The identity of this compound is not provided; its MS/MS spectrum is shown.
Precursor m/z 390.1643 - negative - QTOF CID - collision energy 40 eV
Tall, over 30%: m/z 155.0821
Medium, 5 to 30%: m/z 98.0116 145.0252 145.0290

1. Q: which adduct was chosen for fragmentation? [M+HCOO]-
2. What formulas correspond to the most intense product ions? 155.0821 C7H11N2O2-; 98.0116 C3H2N2O2-
3. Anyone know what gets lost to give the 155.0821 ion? C10H12F3NO2
4. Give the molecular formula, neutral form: C16H22F3N3O2
5. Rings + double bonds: 6
6. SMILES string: FC(F)(F)c1ccccc1CN(C)C(=O)C(NC(N)=O)C(C)(C)C
